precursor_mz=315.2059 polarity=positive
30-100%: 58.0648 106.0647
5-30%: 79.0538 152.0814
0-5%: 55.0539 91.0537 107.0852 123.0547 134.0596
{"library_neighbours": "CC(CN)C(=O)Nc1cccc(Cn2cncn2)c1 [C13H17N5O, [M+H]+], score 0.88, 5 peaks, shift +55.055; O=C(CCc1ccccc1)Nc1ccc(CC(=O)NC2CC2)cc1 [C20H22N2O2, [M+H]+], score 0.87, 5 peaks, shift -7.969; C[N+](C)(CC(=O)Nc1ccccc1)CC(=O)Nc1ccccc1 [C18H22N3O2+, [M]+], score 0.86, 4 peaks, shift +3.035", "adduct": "[M+H]+", "neutral_mass": "314.1994", "candidate_formulas": "C19H26N2O2 (-2.6 ppm), C10H28FN6O2P (-2.9 ppm), C11H28ClFN6O (-3.5 ppm); 9 CHNOPSFCl formulas within 5 ppm", "formula": "C19H26N2O2", "diagnostic_ions": "91.0537 = benzyl/tropylium", "rdbe": "8", "smiles": "C1CCC(CCC(=O)Nc2ccc(CC(=O)NC3CC3)cc2)C1", "instrument": "Orbitrap ID-X", "collision_energy": "60% (normalized)"}
